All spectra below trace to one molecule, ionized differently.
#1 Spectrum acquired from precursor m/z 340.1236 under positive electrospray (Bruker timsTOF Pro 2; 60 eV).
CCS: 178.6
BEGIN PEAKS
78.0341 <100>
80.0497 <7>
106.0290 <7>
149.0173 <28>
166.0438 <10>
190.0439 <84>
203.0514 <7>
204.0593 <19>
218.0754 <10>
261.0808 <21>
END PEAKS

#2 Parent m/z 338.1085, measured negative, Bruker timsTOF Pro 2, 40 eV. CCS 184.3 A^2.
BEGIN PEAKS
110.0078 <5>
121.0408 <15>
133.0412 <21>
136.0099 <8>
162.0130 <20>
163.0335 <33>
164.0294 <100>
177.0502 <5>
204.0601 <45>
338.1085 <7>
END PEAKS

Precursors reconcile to 339.1163 from 340.1236 as [M+H]+, 339.1158 from 338.1085 as [M-H]-.
Formula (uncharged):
C17H17N5OS
Assign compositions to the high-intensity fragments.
from the [M+H]+ precursor, 261.0808 C12H13N4OS+, 204.0593 C10H10N3S+, 190.0439 C9H8N3S+, 149.0173 C7H5N2S+, 78.0341 C5H4N+
What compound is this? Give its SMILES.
Cc1cc2c(NC3CCN(C(=O)c4ccccn4)C3)ncnc2s1
